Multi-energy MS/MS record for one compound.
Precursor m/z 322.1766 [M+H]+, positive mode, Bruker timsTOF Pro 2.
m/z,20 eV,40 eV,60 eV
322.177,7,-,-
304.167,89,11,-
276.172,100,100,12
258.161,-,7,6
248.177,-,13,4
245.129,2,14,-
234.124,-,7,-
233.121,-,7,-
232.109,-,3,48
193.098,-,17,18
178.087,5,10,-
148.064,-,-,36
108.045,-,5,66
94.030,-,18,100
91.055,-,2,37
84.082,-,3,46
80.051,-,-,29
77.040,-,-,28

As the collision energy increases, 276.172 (C15H22N3O2+) gives way to 94.030 (C5H4NO+) as the dominant ion.
For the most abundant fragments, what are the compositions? 304.167 C16H22N3O3+; 276.172 C15H22N3O2+; 248.177 C14H22N3O+; 245.129 C14H17N2O2+; 232.109 C12H14N3O2+; 193.098 C10H13N2O2+; 148.064 C8H8N2O+; 108.045 C6H6NO+. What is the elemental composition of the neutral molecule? C16H23N3O4. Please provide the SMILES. CC(C)Cc1cc(C(=O)N2CCN(C)C(=O)C2CO)cc(O)n1.
